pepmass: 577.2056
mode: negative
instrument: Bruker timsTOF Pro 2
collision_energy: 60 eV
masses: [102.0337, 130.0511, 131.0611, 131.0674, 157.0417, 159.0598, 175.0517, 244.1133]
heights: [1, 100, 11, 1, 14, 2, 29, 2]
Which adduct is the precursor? [2M-H]-. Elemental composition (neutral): C14H15N3O4. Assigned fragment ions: 157.0417 C9H5N2O-; 131.0611 C8H7N2-; 130.0511 C5H8NO3-. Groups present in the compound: carboxylic acid, amide, pyridine, morpholine, pyrazole. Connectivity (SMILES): O=C(O)C1COCCN1C(=O)Cc1cnn2ccccc12.
